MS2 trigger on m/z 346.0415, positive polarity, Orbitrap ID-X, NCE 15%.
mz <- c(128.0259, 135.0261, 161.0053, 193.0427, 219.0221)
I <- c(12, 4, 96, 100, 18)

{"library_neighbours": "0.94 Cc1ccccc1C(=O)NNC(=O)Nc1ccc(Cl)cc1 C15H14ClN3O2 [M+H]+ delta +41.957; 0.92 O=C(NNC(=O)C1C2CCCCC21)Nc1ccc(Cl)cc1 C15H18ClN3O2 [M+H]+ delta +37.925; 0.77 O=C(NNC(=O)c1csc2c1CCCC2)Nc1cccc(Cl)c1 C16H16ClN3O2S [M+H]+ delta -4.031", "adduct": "[M+H]+", "candidate_formulas": "C16H12ClN3O2S (+1.0 ppm), C9H3F4N9O2 (-1.0 ppm), C8H10F3N5O5S (-3.6 ppm), C14H8F5N3S (-4.9 ppm); 60 CHNOPSFCl formulas within 5 ppm", "formula": "C16H12ClN3O2S", "fragments": "219.0221 C10H7N2O2S+, 193.0427 C9H9N2OS+, 161.0053 C9H5OS+", "smiles": "O=C(NNC(=O)c1csc2ccccc12)Nc1cccc(Cl)c1"}
